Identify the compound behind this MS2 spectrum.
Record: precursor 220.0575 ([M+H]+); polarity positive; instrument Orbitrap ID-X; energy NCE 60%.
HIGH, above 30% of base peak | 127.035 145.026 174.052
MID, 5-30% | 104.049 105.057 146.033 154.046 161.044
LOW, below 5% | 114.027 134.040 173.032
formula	C9H8F3NO2
smiles	O=C(O)CNc1cccc(C(F)(F)F)c1
